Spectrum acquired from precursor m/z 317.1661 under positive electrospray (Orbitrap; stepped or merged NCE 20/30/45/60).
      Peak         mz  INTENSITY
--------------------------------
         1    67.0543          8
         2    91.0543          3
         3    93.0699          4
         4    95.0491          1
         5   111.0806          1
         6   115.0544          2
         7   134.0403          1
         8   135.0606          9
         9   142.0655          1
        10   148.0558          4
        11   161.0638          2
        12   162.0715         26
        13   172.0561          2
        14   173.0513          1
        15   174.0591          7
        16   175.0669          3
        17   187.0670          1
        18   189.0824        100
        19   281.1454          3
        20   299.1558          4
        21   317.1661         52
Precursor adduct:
[M+H]+
Best-fit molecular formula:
C18H21FN2O2
Peaks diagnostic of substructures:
91.0543 = benzyl/tropylium
RDBE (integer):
9
What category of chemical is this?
Isoindoles and derivatives / Isoindoles
Structure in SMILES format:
OC1CCC(C(O)CC2c3c(F)cccc3-c3cncn32)CC1
